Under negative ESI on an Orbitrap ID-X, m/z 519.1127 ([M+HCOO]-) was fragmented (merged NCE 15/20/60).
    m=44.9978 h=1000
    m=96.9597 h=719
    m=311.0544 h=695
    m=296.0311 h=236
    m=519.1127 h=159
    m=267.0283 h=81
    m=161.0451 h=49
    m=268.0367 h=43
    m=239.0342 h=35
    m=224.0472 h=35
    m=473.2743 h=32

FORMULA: C23H22O11
CLASS: Isoflavonoids / Isoflavonoid O-glycosides
SMILES: COc1c2c(cc3occ(-c4ccc(OC5OC(CO)C(O)C(O)C5O)cc4)c(=O)c13)OCO2
NAME: 5-Methoxy-4'-(beta-D-glucopyranosyloxy)-6,7-(methylenedioxy)isoflavone
MAIN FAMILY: Iridaceae
